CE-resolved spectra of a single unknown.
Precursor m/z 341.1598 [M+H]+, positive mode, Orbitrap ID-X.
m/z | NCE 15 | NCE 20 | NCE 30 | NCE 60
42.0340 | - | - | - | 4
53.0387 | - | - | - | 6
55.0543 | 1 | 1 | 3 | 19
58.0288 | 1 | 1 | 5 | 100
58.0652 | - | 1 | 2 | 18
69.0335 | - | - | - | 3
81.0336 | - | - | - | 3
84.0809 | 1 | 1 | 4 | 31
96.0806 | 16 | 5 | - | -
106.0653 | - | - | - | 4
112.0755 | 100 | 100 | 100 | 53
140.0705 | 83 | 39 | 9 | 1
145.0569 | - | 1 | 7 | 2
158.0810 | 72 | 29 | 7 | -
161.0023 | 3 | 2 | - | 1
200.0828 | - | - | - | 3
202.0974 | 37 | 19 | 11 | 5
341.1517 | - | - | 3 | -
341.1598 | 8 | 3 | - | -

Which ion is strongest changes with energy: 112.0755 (C6H10NO+) at the low end, 58.0288 (C2H4NO+) at the high end.
1. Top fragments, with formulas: 202.0974 C11H12N3O+, 112.0755 C6H10NO+, 96.0806 C6H10N+, 84.0809 C5H10N+, 58.0652 C3H8N+, 58.0288 C2H4NO+, 55.0543 C4H7+
2. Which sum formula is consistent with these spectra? C18H20N4O3
3. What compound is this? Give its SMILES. CNC(=O)C1(c2nc(-c3ccc(N4CCCC4=O)cc3)no2)CCC1
